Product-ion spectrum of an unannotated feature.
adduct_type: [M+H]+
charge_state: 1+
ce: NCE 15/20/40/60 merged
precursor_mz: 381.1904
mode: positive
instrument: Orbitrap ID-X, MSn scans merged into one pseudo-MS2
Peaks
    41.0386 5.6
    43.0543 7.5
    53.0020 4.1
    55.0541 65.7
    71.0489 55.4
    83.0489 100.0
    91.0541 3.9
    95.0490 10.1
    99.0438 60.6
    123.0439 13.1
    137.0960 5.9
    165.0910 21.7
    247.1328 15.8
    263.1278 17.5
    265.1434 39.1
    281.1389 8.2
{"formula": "C20H28O7", "rdbe": "7", "class": "Lipids and lipid-like molecules > Prenol lipids > Monoterpenoids", "np_class": "Terpenoids > Sesquiterpenoids > Germacrane sesquiterpenoids", "smiles": "CC=C(C)C(=O)OC1C=C(CO)C(=O)C(OC(=O)C(C)=CCO)C1C(C)C", "reported_from": "Sphaeranthus confertifolius"}
